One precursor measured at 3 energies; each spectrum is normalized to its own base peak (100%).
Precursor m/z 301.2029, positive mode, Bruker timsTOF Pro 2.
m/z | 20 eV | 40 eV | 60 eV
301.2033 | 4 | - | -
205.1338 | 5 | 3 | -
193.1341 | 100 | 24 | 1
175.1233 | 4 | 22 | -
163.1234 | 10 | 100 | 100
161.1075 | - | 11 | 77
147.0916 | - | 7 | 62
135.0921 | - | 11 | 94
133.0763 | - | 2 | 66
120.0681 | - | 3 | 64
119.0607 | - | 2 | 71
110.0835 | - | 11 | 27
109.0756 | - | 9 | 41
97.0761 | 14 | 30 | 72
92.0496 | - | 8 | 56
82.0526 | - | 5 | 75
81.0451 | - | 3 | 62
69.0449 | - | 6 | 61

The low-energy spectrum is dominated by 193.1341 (C11H17N2O+), the high-energy spectrum by 163.1234 (C10H15N2+).
Question: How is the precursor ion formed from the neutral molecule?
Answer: [M+H]+
Question: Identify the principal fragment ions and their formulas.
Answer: 193.1341 C11H17N2O+; 175.1233 C11H15N2+; 163.1234 C10H15N2+; 161.1075 C10H13N2+; 147.0916 C9H11N2+; 135.0921 C8H11N2+; 133.0763 C8H9N2+; 120.0681 C7H8N2+
Question: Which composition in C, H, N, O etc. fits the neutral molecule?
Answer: C17H24N4O
Question: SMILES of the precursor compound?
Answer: c1cn(CC)c(C(NCc2cccnc2)C2CCOCC2)n1
